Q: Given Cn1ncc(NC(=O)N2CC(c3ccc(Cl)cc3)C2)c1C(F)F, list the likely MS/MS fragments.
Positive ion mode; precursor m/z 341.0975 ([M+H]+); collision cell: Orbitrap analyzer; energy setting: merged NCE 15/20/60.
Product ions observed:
strong (>30%): 125.0151 [C7H6Cl+] 151.0309 [C9H8Cl+] 321.0911 [C15H15ClFN4O+] 154.0410 [C6H5FN3O+]
medium (5-30%): 116.0619 115.0541 [C9H7+] 151.0613 [C6H7N4O+] 183.0677 [C7H8FN4O+] 341.0970 [C15H16ClF2N4O+]
weak (<5%): 174.0475 [C6H6F2N3O+] 89.0383 [C7H5+] 136.0505 [C6H6N3O+] 163.0616 [C7H7N4O+]
